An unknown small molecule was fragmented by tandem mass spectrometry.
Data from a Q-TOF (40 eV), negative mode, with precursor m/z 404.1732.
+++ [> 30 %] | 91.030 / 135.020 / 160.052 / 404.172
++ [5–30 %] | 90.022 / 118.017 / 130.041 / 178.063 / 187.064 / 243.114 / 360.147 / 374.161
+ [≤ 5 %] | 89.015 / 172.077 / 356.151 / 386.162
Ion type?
[M-H]-
Formula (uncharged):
C22H23N5O3
What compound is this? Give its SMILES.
c1cc(C#N)[nH]c1C(=O)N1CCOCC1c1c(C)nn(-c2cccc(OC)c2)c1C
Give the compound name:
5-{3-[1-(3-methoxyphenyl)-3,5-dimethyl-1H-pyrazol-4-yl]morpholine-4-carbonyl}-1H-pyrrole-2-carbonitrile
